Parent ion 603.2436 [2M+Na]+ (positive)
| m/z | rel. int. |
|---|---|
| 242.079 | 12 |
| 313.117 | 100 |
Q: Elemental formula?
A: C15H18N2O4
Q: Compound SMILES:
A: C1CC(=O)N(c2ccc(CC(=O)NC(C)C(=O)O)cc2)C1
Q: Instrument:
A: Bruker timsTOF Pro 2
Q: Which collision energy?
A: 40 eV
Q: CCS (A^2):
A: 221.2
